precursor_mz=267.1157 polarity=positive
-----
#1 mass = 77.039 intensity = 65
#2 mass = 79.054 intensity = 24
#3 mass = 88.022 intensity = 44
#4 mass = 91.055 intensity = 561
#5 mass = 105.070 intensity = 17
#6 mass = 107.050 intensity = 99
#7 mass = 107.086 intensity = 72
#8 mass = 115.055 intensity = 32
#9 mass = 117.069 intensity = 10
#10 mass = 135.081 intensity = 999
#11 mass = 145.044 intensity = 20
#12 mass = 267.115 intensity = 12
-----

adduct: [M+H]+
candidate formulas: C8H19ClN6S (+1.4 ppm), C13H18N2O2S (-1.8 ppm), C10H20Cl2N4 (+7.2 ppm), C11H23O3PS (-8.0 ppm); 22 CHNOPSFCl formulas within 10 ppm
formula: C13H18N2O2S
groups: amide, secondary amine, thioether, benzene ring
smiles: CCOc1ccccc1CNC(=O)C1CSCN1
instrument: Bruker timsTOF Pro 2
collision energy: stepped 20/40/60 eV
ccs: 159.5
